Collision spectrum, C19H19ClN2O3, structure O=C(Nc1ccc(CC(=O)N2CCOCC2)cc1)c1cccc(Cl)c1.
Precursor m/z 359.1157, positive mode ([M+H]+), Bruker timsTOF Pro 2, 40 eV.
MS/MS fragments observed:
major at m/z 88.076 / 138.995.
moderate at m/z 107.050 / 111.000 / 244.053.
minor at m/z 70.065.
